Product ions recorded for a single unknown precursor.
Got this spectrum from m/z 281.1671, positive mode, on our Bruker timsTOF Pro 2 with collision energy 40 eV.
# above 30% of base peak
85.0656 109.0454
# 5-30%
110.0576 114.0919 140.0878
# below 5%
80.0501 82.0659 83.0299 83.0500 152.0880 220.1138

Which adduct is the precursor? [M+H]+. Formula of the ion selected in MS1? C15H22FN2O2+. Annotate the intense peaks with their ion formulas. 140.0878 C8H11FN+; 114.0919 C6H12NO+; 109.0454 C7H6F+; 85.0656 C5H9O+; 83.0500 C5H7O+; 82.0659 C5H8N+. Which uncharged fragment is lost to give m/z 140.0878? C7H11NO2. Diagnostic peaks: 109.0454 = fluorobenzyl. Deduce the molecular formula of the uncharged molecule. C15H21FN2O2. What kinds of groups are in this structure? amide; methoxy; secondary amine; benzene ring; piperidine; aryl fluoride. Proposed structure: COC1(C(=O)N(C)Cc2ccccc2F)CCNCC1.
